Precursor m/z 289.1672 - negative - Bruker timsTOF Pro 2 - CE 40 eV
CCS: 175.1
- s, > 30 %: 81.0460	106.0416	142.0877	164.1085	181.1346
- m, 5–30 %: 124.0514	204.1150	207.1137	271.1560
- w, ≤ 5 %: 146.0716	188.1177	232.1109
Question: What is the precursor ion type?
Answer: [M-H]-
Question: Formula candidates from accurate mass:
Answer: C15H22N4O2 (+0.7 ppm), C13H27N2O3P (-5.0 ppm), C14H26O6 (+5.3 ppm), C13H21F3N4 (+9.1 ppm); 13 CHNOPSFCl formulas within 10 ppm
Question: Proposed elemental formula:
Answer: C15H22N4O2
Question: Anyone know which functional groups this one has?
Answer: amide, pyrazole
Question: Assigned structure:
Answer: C=CCNC(=O)C1(NC(=O)c2cc(C)n[nH]2)CCCCC1
Question: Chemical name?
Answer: 3-methyl-N-{1-[(prop-2-en-1-yl)carbamoyl]cyclohexyl}-1H-pyrazole-5-carboxamide
